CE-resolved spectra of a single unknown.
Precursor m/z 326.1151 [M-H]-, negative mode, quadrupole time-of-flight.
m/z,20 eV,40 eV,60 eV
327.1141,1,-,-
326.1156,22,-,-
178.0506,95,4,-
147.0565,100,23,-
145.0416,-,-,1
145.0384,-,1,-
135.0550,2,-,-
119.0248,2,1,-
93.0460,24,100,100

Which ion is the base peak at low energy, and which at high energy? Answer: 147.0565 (C8H7N2O-) and 93.0460 (C5H5N2-), respectively.
Anyone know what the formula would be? C17H17N3O4. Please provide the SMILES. COC(=O)c1cccc(C(=O)NCCC(=O)Nc2ccccn2)c1.
